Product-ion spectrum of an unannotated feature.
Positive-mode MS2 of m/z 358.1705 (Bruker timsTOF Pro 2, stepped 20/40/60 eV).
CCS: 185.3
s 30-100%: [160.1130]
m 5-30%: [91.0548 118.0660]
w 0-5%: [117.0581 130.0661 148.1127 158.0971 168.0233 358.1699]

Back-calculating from [M+H]+, 358.1705 - 1.0073 yields a neutral mass of 357.1632 Da.
51 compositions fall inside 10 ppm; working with C18H23N5OS (+2.5 ppm; RDBE 10).
Key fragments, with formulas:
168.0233 C6H6N3OS+, loss of C12H18N2
160.1130 C11H14N+, loss of C7H10N4OS
158.0971 C11H12N+, loss of C7H12N4OS
118.0660 C8H8N+, loss of C10H16N4OS
91.0548 C7H7+, loss of C11H17N5OS; benzyl/tropylium
Interpreted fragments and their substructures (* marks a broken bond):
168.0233 *C(=O)Nc1nnc(C2CC2)s1
160.1130 *Cc1ccccc1N1CCCC1
158.0971 *Cc1ccccc1N1CCCC1
118.0660 *c1ccccc1CN(*)C
The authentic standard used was 3-(5-cyclopropyl-1,3,4-thiadiazol-2-yl)-1-methyl-1-{[2-(pyrrolidin-1-yl)phenyl]methyl}urea, C18H23N5OS, SMILES C1CCCN1c1ccccc1CN(C)C(=O)Nc1nnc(C2CC2)s1.
